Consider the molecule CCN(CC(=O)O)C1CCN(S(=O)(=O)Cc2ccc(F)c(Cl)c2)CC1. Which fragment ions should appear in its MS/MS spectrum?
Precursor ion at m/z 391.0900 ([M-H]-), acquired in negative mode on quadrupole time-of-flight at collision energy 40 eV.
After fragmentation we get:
79.9566 | 6 / 91.9804 | 3 / 128.9908 | 2 / 156.1031 | 2 / 185.1292 | 100 /
185.9882 | 9 / 221.9799 | 8 / 311.1327 | 6
CCS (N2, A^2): 202.8
